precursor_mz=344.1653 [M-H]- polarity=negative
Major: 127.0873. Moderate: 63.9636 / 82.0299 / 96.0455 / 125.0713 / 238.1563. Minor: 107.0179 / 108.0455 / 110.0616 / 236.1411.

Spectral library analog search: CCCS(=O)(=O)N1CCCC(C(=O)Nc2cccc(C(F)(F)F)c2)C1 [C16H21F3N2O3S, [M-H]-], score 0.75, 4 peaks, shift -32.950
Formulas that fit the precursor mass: C15H27N3O4S (+1.0 ppm), C18H24ClN5 (+1.6 ppm), C11H26F2N5O3P (-4.5 ppm), C14H30F2NO2PS (+6.6 ppm); 46 CHNOPSFCl formulas within 10 ppm
Which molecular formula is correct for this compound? C15H27N3O4S
Fragment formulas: 238.1563 C12H20N3O2-; 127.0873 C6H11N2O-; 125.0713 C6H9N2O-; 108.0455 C6H6NO-; 107.0179 C3H7O2S-; 96.0455 C5H6NO-; 82.0299 C4H4NO-; 63.9636 O2S-
Please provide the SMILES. CCCS(=O)(=O)N1CCCCC1C(=O)NCCC1CCC(=O)N1
Which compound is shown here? N-[2-(5-oxopyrrolidin-2-yl)ethyl]-1-(propane-1-sulfonyl)piperidine-2-carboxamide
Which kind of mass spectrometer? Bruker timsTOF Pro 2
Which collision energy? 60 eV
Collision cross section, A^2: 179.3
